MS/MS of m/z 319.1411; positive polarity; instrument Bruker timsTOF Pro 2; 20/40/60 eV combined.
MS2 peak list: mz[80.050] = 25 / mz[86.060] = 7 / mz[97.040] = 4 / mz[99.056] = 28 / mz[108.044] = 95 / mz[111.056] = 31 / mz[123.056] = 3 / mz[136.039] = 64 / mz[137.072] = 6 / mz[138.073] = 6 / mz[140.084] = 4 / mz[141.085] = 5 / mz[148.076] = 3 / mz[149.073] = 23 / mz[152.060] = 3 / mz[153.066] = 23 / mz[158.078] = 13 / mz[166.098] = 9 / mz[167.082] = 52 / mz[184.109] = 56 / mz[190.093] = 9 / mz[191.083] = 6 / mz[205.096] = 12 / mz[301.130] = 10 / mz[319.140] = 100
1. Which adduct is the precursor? [M+H]+
2. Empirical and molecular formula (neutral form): C15H18N4O4
3. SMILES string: Cc1cnc(C(=O)NC2COCC2Oc2cnn(C)c2)c(O)c1
